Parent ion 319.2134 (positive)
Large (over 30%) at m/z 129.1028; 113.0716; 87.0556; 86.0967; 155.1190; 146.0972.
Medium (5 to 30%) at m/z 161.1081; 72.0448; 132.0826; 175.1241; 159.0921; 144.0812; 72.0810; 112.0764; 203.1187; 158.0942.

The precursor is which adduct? [M+H]+
Formula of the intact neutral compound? C17H26N4O2
Fragment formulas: 129.1028 C6H13N2O+; 113.0716 C5H9N2O+; 87.0556 C3H7N2O+
Candidate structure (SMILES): CC(C)N(CC(N)=O)CC(=O)NCCN1CCc2ccccc21
Instrument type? Bruker timsTOF Pro 2
Which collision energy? 40 eV
Collision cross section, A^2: 177.3
